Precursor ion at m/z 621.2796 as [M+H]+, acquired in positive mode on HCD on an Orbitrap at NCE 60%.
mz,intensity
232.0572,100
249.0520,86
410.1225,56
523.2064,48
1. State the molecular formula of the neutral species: C33H35F3N6O3
2. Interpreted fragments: 523.2064 C27H26F3N6O2+; 410.1225 C21H15F3N5O+
3. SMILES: CC(C)CCNC(=O)c1ccc2c(c1)nc(Nc1n[nH]c3ccc(-c4ccccc4OC(F)(F)F)cc13)n2C1CCC(O)CC1
4. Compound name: IRAK inhibitor 4
